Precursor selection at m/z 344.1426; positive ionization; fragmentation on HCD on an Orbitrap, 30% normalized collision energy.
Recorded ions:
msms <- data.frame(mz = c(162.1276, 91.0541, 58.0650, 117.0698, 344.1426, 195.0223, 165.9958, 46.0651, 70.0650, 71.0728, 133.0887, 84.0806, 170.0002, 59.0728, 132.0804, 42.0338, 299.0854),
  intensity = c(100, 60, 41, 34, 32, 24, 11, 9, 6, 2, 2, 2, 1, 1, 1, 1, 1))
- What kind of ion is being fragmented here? [M+H]+
- Anyone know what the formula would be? C18H21N3O2S
- SMILES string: CN(C)CC(Cc1ccccc1)NS(=O)(=O)c1ccc(C#N)cc1
